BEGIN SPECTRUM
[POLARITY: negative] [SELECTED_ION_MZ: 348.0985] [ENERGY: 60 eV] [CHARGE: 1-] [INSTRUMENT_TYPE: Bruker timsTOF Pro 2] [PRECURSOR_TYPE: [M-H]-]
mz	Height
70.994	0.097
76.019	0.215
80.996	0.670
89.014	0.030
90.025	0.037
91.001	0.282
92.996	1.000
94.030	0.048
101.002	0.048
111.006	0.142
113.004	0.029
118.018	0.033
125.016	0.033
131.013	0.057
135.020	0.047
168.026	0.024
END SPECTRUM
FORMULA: C14H15F4N3O3
FRAGMENTS: 92.996 C3F3-; 91.001 C3HF2O-; 80.996 C2F3-
SMILES: CN1CC(NC(=O)c2ccc(OCC(F)(F)C(F)F)nc2)CC1=O
